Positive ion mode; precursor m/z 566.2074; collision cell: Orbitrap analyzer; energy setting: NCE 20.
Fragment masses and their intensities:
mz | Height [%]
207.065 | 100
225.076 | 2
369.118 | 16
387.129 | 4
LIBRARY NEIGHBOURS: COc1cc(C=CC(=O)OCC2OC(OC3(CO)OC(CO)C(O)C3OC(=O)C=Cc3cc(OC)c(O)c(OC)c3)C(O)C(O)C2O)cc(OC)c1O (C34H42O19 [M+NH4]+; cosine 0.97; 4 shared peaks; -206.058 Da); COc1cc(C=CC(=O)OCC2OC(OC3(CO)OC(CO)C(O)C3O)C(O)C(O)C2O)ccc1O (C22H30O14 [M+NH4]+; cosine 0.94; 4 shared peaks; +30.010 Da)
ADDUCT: [M+NH4]+
FORMULA: C23H32O15
CLASS: Cinnamic acids and derivatives / Hydroxycinnamic acids and derivatives
SMILES: Oc1c(OC)cc(C=CC(=O)OCC2OC(OC3(CO)OC(CO)C(O)C3O)C(O)C(O)C2O)cc1OC
NAME: Sibiricose A1
